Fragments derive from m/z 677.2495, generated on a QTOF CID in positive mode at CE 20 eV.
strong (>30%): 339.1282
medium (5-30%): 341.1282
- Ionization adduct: [2M+H]+
- What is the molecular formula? C15H19FN4O2S
